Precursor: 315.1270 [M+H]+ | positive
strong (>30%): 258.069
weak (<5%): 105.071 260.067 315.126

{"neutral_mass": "314.1186", "formula": "C18H19ClN2O", "fragments": "258.069 C15H13ClNO+, 105.071 C8H9+", "smiles": "Cc1ccccc1CNc1ccc(C(=O)NC2CC2)c(Cl)c1", "name": "2-chloro-N-cyclopropyl-4-{[(2-methylphenyl)methyl]amino}benzamide", "instrument": "Bruker timsTOF Pro 2", "collision_energy": "20 eV"}
